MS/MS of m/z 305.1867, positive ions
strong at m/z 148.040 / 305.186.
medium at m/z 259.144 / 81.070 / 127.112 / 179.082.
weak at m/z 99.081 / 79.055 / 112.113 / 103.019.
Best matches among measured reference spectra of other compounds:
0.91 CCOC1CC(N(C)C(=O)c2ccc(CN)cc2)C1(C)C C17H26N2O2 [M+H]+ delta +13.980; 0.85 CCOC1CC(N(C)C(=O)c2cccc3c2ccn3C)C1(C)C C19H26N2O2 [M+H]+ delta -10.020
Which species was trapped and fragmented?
[M+H]+
How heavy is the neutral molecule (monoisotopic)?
304.1787
Formula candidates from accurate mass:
C17H24N2O3 (+2.4 ppm), C12H25ClN6O (+5.2 ppm), C17H24F4 (-6.5 ppm), C12H24F4N2O2 (+6.7 ppm), C14H28N2O3S (-8.7 ppm); 15 CHNOPSFCl formulas within 10 ppm
What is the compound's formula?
C17H24N2O3
Label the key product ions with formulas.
259.144 C15H19N2O2+, 179.082 C9H11N2O2+, 148.040 C8H6NO2+, 127.112 C8H15O+, 81.070 C6H9+
Canonical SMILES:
c1cc(C(N)=O)ccc1C(=O)N(C)C1CC(OCC)C1(C)C
MS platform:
Bruker timsTOF Pro 2
Collision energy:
20 eV
Collision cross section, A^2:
175.8
